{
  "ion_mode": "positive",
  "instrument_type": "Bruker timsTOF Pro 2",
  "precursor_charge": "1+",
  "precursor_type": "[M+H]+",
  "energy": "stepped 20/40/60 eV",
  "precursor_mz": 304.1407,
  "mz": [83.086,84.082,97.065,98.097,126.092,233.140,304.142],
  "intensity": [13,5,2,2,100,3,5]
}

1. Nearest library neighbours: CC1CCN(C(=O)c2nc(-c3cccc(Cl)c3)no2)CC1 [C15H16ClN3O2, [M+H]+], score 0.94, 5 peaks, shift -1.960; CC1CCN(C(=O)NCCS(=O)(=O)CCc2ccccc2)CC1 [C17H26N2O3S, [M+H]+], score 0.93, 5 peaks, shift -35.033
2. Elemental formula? C14H17N5O3
3. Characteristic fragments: 84.082 = tetrahydropyridinium (piperidine type)
4. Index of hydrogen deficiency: 9
5. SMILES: COc1cnc(-c2noc(C(=O)N3CCC(C)CC3)n2)cn1
6. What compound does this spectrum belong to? 2-methoxy-5-[5-(4-methylpiperidine-1-carbonyl)-1,2,4-oxadiazol-3-yl]pyrazine
